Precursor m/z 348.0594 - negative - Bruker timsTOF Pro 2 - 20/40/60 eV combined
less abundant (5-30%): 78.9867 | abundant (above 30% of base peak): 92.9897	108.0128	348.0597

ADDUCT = [M-H]-
NEUTRAL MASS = 349.0663
FORMULA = C13H17ClFN3O3S
FRAGMENTS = 108.0128 C2H6NO2S-; 78.9867 CH3O2S-
GROUPS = amide, aniline nitrogen, sulfonamide, benzene ring, pyrrolidine, aryl fluoride, aryl chloride
SMILES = CNS(=O)(=O)CC(=O)NC1CCN(c2ccc(F)c(Cl)c2)C1
NAME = N-[1-(3-chloro-4-fluorophenyl)pyrrolidin-3-yl]-2-(methylsulfamoyl)acetamide
